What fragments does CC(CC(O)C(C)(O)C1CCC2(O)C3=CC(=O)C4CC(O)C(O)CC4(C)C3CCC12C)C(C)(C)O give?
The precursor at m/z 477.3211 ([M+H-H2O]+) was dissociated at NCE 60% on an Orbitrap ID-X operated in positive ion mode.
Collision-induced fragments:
55.0541 10 C4H7+
67.0540 18 C5H7+
69.0696 8 C5H9+
81.0696 14 C6H9+
91.0540 8 C7H7+
93.0697 10 C7H9+
95.0853 100 C7H11+
105.0696 9 C8H9+
121.1011 9 C9H13+
131.0853 7 C10H11+
143.0850 7 C11H11+
145.1008 11 C11H13+
169.1014 7 C13H13+
173.0961 9 C12H13O+
195.1170 9 C15H15+
197.1326 8 C15H17+
225.1268 9 C16H17O+
265.1588 10 C19H21O+
283.1700 14 C19H23O2+
301.1803 22 C19H25O3+
